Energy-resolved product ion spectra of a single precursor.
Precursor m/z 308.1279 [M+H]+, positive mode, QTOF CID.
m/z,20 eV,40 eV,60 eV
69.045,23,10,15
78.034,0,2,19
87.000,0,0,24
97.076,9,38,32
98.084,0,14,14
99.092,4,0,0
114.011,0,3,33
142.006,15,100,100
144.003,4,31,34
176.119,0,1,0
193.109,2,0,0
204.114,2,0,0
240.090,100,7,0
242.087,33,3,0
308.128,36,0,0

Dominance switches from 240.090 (C11H15ClN3O+) to 142.006 (C6H5ClNO+) across the collision energy range.
1. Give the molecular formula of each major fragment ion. 240.090 C11H15ClN3O+; 142.006 C6H5ClNO+; 114.011 C5H5ClN+; 98.084 C5H10N2+; 97.076 C5H9N2+; 78.034 C5H4N+; 69.045 C3H5N2+
2. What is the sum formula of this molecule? C14H18ClN5O
3. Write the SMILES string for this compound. CN1CCN(C(=O)c2cc(Cl)cn2C)CC1c1ncc[nH]1
